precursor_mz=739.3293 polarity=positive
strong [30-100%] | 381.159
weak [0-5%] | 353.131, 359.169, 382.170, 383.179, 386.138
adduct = [2M+Na]+
formula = C20H23FN2O3
instrument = Bruker timsTOF Pro 2
collision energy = 40 eV
ccs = 273.1
